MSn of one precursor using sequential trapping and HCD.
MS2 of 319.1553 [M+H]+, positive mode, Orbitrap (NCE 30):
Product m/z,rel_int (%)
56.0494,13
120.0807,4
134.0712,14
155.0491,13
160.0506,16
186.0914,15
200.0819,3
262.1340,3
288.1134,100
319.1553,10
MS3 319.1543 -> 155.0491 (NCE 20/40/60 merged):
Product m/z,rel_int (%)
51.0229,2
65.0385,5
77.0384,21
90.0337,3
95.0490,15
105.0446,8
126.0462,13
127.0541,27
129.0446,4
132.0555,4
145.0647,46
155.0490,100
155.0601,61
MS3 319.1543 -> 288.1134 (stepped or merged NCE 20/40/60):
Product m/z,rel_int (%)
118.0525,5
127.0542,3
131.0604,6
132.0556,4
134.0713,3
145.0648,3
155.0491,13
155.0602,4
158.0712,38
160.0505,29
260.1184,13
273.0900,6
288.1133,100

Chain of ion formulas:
C19H19N4O+ -(C8H12N4)-> C11H7O+
C19H19N4O+ -(CH5N)-> C18H14N3O+
FORMULA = C19H18N4O
SMILES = CNC(=O)C1=C(C)Nc2nc3ccccc3n2C1c1ccccc1
NAME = N,2-dimethyl-4-phenyl-1,4-dihydropyrimido[1,2-a]benzimidazole-3-carboxamide
